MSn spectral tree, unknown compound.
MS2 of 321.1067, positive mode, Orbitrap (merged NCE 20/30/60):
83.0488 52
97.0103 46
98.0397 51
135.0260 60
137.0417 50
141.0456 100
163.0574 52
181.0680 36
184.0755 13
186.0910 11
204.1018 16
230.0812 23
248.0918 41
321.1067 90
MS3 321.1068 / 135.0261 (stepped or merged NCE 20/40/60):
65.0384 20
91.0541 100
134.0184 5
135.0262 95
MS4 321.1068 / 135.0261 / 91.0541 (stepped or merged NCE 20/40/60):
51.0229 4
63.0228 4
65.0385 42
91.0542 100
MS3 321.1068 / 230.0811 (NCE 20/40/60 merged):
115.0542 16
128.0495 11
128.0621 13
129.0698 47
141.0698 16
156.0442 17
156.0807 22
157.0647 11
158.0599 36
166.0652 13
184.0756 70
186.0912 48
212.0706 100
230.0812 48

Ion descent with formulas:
C16H18FN2O2S+, minus C8H11FN2O2 gives C8H7S+, minus CS gives C7H7+
Adduct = [M+H]+
Formula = C16H17FN2O2S
Smiles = c1ccsc1C(NC(=O)c1cncc(F)c1)C1CCOCC1
